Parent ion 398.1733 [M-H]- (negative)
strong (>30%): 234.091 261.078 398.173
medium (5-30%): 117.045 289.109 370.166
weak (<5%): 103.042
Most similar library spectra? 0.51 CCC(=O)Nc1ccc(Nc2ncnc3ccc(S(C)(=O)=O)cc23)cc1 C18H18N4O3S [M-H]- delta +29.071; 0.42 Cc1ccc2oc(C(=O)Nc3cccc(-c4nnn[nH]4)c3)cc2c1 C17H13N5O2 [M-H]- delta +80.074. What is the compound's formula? C22H21N7O. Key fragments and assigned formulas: 289.109 C17H13N4O-; 261.078 C15H9N4O-; 117.045 C7H5N2-. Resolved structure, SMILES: Cn1nnc2c1CC(C(=O)Nc1ccc(-c3nc(-c4ccccc4)n[nH]3)cc1)CC2. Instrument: Bruker timsTOF Pro 2. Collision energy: 20/40/60 eV combined. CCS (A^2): 232.2.
